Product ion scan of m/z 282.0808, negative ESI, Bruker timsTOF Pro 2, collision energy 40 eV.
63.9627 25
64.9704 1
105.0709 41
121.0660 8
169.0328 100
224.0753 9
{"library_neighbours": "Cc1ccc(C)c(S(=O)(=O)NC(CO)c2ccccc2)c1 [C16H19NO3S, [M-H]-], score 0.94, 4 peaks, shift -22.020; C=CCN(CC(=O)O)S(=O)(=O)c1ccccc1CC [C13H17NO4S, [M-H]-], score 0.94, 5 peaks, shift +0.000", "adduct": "[M-H]-", "neutral_mass": "283.0878", "candidate_formulas": "C13H17NO4S (+0.9 ppm), C14H10FN5O (+4.0 ppm), C11H14FN5OS (-7.9 ppm); 28 CHNOPSFCl formulas within 10 ppm", "formula": "C13H17NO4S", "fragments": "224.0753 C11H14NO2S-; 169.0328 C8H9O2S-; 105.0709 C8H9-; 63.9627 O2S-", "smiles": "C=CCN(CC(=O)O)S(=O)(=O)c1ccc(C)c(C)c1"}
